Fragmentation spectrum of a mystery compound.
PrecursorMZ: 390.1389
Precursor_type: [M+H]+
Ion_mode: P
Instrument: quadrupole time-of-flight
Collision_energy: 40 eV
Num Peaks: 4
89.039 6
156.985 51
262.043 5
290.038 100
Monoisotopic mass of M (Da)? 389.1306
Give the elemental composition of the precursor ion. C20H22ClFN3O2+
Peak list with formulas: 290.038 C15H10ClFNO2+, 262.043 C14H10ClFNO+, 156.985 C7H3ClFO+
Looking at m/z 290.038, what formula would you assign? C15H10ClFNO2+
Single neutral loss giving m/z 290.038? C5H12N2
Best-fit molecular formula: C20H21ClFN3O2
From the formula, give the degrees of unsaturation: 11
Which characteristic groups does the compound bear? amide, tertiary amine, benzene ring, piperazine, aryl fluoride, aryl chloride
State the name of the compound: 3-chloro-4-fluoro-N-{[4-(4-methylpiperazine-1-carbonyl)phenyl]methyl}benzamide
Assigned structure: CN1CCN(C(=O)c2ccc(CNC(=O)c3ccc(F)c(Cl)c3)cc2)CC1
